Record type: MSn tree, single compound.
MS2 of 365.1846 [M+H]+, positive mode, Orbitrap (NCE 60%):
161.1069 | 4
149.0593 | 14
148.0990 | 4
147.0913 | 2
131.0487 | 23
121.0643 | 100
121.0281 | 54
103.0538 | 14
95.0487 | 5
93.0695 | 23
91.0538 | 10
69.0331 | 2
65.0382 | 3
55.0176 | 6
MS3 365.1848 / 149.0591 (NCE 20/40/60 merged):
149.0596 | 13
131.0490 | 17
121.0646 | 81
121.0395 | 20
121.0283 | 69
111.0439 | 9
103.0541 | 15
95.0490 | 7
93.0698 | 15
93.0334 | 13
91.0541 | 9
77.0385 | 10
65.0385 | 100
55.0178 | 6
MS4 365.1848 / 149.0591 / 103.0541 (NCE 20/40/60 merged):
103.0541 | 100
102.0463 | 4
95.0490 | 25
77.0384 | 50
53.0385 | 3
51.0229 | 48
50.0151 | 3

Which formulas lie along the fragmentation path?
C22H25N2O3+, minus C13H16N2O gives C9H9O2+, minus CH2O2 gives C8H7+
Question: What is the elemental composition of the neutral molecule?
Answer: C22H24N2O3
Question: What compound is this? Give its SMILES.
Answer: CCOc1ccccc1C(=O)Nc1ccc2c(c1)CCCN2C(=O)C1CC1
